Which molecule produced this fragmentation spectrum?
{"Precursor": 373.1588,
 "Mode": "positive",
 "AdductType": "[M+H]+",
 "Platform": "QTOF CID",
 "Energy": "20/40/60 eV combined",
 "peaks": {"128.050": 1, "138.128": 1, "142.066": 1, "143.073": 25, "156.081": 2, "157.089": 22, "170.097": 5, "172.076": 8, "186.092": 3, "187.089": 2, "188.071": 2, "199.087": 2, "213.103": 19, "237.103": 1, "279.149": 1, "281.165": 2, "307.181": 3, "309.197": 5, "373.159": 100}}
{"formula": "C20H24N2O3S", "groups": "amide, sulfone, benzene ring, pyridine", "smiles": "c1cc2nc(C)ccc2cc1C(=O)N1CCS(=O)(=O)C2(CCCCC2)C1"}
